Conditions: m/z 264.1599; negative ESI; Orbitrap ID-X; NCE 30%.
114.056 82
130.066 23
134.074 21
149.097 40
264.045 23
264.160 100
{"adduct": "[M-H]-", "neutral_mass": "265.1678", "formula": "C15H23NO3", "fragments": "149.097 C10H13O-, 134.074 C9H10O-, 130.066 C9H8N-, 114.056 C5H8NO2-", "groups": "carboxylic acid; amide", "smiles": "C(=O)(O)C1CC(NC(=O)C2C(C=C(C)C)C2(C)C)C1", "name": "(1s,3s)-3-[2,2-dimethyl-3-(2-methylprop-1-en-1-yl)cyclopropaneamido]cyclobutane-1-carboxylic acid"}
